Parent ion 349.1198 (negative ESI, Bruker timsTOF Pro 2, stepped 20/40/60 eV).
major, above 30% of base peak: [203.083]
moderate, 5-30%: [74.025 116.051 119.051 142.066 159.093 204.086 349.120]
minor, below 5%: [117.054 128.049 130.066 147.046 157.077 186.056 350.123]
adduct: [M-H]-
neutral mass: 350.1267
precursor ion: C20H17N2O4-
formula: C20H18N2O4
rdbe: 13
smiles: c1cccc2c(CC(NC(=O)C3COc4ccccc43)C(=O)O)c[nH]c12
